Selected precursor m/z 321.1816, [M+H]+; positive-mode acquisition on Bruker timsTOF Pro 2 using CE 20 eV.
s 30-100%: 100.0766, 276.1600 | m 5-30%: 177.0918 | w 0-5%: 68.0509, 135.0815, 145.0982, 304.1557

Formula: C17H24N2O4
Smiles: COC1CC(C(N)=O)N(C(=O)CCOc2ccc(C)c(C)c2)C1
